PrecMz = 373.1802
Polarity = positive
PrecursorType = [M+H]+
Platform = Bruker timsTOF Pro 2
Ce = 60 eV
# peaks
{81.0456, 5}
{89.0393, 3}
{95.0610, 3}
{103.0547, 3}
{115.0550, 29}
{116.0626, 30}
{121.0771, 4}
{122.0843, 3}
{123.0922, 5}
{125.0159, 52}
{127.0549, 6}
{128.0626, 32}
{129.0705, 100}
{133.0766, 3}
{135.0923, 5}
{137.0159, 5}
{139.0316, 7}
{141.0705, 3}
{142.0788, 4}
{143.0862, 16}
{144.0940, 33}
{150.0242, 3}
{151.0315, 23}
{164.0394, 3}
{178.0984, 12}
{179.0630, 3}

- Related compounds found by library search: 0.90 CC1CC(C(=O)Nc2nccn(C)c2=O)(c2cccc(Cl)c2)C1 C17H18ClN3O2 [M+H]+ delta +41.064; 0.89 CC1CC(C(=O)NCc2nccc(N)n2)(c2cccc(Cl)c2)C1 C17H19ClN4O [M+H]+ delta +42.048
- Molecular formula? C20H25ClN4O
- Identify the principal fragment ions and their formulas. 144.0940 C11H12+; 129.0705 C10H9+; 128.0626 C10H8+; 125.0159 C7H6Cl+; 116.0626 C9H8+
- what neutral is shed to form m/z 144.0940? C9H14ClN4O
- Which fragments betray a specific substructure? 125.0159 = chlorobenzyl
- What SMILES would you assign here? CC1CC1C(NC(=O)N1CCCC(c2ncc[nH]2)C1)c1ccc(Cl)cc1
